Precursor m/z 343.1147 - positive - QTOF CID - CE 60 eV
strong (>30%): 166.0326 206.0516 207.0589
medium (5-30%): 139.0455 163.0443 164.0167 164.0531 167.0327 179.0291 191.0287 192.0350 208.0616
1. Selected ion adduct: [M+H]+
2. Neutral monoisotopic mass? 342.1072
3. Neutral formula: C15H22N2O3S2
4. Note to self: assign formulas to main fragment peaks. 207.0589 C10H11N2OS+; 206.0516 C10H10N2OS+; 191.0287 C9H7N2OS+
5. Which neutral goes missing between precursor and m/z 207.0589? C5H12O2S
6. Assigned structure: CCCCS(=O)(=O)Cc1nc2sc(C(C)(C)C)cc2c(=O)[nH]1
